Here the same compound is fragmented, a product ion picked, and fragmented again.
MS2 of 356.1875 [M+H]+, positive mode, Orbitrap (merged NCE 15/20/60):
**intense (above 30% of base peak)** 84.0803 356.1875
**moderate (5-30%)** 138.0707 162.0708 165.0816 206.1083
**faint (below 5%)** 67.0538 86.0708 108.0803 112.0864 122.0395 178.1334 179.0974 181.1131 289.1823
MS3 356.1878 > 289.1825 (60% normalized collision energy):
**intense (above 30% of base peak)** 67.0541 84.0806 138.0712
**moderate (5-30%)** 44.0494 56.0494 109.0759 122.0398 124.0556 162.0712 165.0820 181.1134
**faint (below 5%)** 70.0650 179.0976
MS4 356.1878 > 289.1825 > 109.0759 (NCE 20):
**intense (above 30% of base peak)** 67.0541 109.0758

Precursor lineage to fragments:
C19H23FN5O+ -(C3HNO)-> C16H22FN4+ -(C10H13FN2)-> C6H9N2+
formula	C19H22FN5O
smiles	N#CC1C(=O)NC(N2CCN(c3ccccc3F)CC2)=NC12CCCC2
name	7-[4-(2-fluorophenyl)-1-piperazinyl]-9-oxo-6,8-diazaspiro[4.5]dec-7-ene-10-carbonitrile
